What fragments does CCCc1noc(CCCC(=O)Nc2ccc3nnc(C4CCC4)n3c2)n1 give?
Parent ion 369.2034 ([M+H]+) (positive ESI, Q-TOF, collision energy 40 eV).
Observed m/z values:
| Product m/z | Rel. Int. | label |
| ---: | ---: | ---: |
| 108.0562 | 176 | C5H6N3+ |
| 139.0505 | 90 | C6H7N2O2+ |
| 161.0825 | 215 | C8H9N4+ |
| 189.1140 | 125 | C10H13N4+ |
| 229.1089 | 405 | C12H13N4O+ |
| 257.1039 | 999 |  |
| 257.1385 | 73 | C14H17N4O+ |
| 258.1115 | 133 |  |
| 272.1146 | 112 |  |
| 285.1353 | 100 |  |
| 341.1731 | 168 | C17H21N6O2+ |
| 369.2048 | 58 | C19H25N6O2+ |
CCS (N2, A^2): 194.8
